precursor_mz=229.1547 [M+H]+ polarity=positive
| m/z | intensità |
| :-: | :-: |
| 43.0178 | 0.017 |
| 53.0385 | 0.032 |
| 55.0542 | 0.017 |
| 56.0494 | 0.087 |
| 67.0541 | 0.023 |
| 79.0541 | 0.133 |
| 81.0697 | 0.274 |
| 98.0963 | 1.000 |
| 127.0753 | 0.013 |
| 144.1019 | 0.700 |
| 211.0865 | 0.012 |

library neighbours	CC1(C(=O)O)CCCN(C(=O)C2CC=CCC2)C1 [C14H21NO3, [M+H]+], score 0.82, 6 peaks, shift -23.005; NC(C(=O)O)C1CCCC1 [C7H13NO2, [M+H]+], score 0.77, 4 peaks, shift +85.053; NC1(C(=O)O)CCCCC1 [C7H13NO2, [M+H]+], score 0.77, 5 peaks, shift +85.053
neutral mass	228.1474
candidate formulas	C11H20N2O3 (+0.1 ppm)
formula	C11H20N2O3
fragments	144.1019 C7H14NO2+; 98.0963 C6H12N+; 81.0697 C6H9+; 79.0541 C6H7+; 56.0494 C3H6N+
groups	carboxylic acid; urea
smiles	CC(C)NC(=O)NC1(C(=O)O)CCCCC1
instrument	Orbitrap ID-X, MSn scans merged into one pseudo-MS2
collision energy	stepped or merged NCE 15/20/40/60
